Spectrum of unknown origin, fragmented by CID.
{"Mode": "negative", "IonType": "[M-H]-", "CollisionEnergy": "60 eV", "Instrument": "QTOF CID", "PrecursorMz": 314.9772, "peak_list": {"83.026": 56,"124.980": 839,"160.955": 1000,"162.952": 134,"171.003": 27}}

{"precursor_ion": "C12H9Cl2N2O2S-", "formula": "C12H10Cl2N2O2S", "rdbe": "8", "groups": "amide; benzene ring; thiazole; aryl chloride", "smiles": "c1ccc(OCc2csc(NC(C)=O)n2)c(Cl)c1Cl", "name": "N-{4-[(2,3-dichlorophenoxy)methyl]-1,3-thiazol-2-yl}acetamide"}
